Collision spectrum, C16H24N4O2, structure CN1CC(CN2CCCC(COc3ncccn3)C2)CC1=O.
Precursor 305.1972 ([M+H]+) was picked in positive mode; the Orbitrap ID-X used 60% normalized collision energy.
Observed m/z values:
mass/charge: 44.049 58.065 69.070 95.060 112.112 162.102 205.145 209.166
int: 0.10 1.00 0.04 0.25 0.29 0.03 0.60 0.05
